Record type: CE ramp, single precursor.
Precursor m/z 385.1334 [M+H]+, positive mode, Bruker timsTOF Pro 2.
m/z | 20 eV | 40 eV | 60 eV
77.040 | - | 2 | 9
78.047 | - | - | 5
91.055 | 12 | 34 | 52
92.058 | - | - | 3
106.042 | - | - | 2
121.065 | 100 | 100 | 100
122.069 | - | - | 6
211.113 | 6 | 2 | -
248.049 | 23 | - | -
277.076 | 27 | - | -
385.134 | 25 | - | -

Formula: C19H20N4O3S
Name: 2-[(4-benzyl-5-oxo-4,5-dihydro-1H-1,2,4-triazol-3-yl)sulfanyl]-N-[(4-methoxyphenyl)methyl]acetamide
Smiles: COc1ccc(CNC(=O)CSc2n[nH]c(=O)n2Cc2ccccc2)cc1
